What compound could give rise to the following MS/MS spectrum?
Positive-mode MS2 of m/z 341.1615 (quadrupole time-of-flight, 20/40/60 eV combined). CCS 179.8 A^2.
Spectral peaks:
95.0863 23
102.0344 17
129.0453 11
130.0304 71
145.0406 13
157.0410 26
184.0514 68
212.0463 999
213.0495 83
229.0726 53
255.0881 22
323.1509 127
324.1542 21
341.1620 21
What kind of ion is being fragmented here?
[M+H]+
Neutral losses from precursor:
H2O (water) to 323.1509
Molecular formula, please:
C18H20N4O3
Proposed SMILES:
CC(CC1(O)CCC1)NC(=O)c1c[nH]n2c1nc(=O)c1ccccc12
